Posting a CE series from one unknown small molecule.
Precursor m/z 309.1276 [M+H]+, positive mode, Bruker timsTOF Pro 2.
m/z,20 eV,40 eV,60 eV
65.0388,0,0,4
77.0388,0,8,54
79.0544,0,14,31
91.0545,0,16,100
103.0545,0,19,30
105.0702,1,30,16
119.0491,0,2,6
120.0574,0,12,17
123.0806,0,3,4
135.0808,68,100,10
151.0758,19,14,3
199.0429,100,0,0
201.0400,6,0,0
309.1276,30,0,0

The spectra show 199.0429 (C9H11O3S+) as the strongest signal at low energy, with 91.0545 (C7H7+) taking its place at high energy.
FORMULA	C15H20N2O3S
SMILES	CCc1nc(C)cn1S(=O)(=O)c1cc(C)c(OC)cc1C
